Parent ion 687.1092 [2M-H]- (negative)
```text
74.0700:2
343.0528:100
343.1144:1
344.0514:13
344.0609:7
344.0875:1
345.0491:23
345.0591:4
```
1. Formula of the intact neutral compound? C14H17ClN2O4S
2. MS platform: Bruker timsTOF Pro 2
3. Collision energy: 40 eV
4. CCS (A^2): 242.4
